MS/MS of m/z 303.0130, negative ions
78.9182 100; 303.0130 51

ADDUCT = [M-H]-
FORMULA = C14H13BrN2O
FRAGMENTS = 78.9182 Br-
SMILES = c1(Br)cc(C(=O)NCc2cccnc2)ccc1C
INSTRUMENT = Orbitrap ID-X
COLLISION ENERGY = stepped or merged NCE 20/30/60
